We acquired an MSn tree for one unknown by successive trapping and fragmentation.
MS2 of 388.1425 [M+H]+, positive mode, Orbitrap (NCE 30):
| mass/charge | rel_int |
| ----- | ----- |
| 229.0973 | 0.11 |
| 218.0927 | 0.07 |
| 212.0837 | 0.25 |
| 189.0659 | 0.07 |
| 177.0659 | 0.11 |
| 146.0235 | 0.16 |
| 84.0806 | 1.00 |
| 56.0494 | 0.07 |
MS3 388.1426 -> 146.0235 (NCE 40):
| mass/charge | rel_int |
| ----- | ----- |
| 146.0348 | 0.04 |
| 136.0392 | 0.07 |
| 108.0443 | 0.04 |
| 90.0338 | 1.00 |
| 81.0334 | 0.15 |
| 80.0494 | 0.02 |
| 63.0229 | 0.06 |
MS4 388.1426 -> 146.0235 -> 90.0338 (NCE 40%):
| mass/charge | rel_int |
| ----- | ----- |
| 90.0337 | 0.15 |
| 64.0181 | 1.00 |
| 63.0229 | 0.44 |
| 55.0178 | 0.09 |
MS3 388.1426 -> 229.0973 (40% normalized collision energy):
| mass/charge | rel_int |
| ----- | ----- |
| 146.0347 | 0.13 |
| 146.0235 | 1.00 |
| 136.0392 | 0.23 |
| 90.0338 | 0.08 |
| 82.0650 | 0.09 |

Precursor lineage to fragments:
C20H23ClN3O3+ -(C12H19ClN2O)-> C8H4NO2+ -(C2O2)-> C6H4N+
C20H23ClN3O3+ -(C7H10ClNO)-> C13H13N2O2+
Formula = C20H22ClN3O3
Class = Benzene and substituted derivatives / N-phenylureas
Smiles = CNC(=O)c1cccc(NC(=O)N2CCC(Oc3ccccc3Cl)CC2)c1
